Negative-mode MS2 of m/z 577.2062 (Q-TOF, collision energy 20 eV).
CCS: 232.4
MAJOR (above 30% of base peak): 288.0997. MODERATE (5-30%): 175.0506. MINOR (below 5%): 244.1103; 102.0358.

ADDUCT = [2M-H]-
FORMULA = C14H15N3O4
FRAGMENTS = 288.0997 C14H14N3O4-; 244.1103 C13H14N3O2-; 102.0358 C7H4N-
GROUPS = carboxylic acid; amide; benzene ring; morpholine; pyrazole
SMILES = c1cccc2cnn(CC(=O)N3CCOCC3C(=O)O)c12
